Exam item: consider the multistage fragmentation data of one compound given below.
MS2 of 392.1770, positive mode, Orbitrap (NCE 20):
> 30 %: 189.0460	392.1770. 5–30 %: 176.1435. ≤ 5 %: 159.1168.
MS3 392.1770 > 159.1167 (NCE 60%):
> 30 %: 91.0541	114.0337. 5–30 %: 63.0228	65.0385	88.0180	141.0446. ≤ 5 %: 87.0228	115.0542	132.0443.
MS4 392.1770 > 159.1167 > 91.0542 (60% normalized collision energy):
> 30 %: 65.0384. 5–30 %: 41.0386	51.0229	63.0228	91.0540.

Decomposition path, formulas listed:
C23H23FN3O2+ -(C11H8FN3O2)-> C12H15+ -(C5H8)-> C7H7+
1. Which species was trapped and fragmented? [M+H]+
2. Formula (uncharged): C23H22FN3O2
3. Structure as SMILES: C(=O)(Nc1cnc2c(F)cccc2c1)C(=O)NCC1(c2ccccc2)CCCC1
